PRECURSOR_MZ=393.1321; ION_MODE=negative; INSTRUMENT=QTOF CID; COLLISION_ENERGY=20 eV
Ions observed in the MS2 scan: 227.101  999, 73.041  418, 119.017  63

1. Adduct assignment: [M+HCOO]-
2. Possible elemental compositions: C18H24N2OS2 (+2.6 ppm), C8H22F2N8OS2 (+3.7 ppm), C15H22F2N2O3S (+5.7 ppm), C16H15F3N6 (+8.2 ppm); 82 CHNOPSFCl formulas within 10 ppm
3. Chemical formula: C15H22F2N2O3S
4. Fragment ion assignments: 227.101 C11H13F2N2O-, 119.017 C4H7O2S-, 73.041 C2H5N2O-
5. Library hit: 1-[2-(3,4-difluorophenyl)propyl]-3-(1-methanesulfonylpropan-2-yl)-3-methylurea
6. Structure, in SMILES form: CC(CNC(=O)N(C)C(C)CS(C)(=O)=O)c1ccc(F)c(F)c1
